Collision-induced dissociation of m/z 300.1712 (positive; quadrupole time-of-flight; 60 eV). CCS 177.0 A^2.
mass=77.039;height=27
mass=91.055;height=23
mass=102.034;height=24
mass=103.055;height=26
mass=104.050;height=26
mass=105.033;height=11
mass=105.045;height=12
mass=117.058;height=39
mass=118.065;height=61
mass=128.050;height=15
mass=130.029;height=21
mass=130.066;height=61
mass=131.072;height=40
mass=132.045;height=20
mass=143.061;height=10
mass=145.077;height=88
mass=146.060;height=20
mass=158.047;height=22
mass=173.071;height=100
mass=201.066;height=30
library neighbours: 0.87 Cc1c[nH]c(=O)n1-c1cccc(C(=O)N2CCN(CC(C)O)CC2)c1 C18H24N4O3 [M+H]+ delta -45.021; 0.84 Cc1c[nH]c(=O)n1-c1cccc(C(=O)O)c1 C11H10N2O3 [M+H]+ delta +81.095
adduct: [M+H]+
candidate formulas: C17H21N3O2 (+1.8 ppm), C9H25N5O4S (+4.0 ppm), C16H26ClNO2 (-4.3 ppm); 23 CHNOPSFCl formulas within 10 ppm
formula: C17H21N3O2
fragments: 173.071 C10H9N2O+; 145.077 C9H9N2+; 130.066 C9H8N+
rdbe: 9
smiles: Cc1c[nH]c(=O)n1-c1ccc(C(=O)N2CCCCCC2)cc1
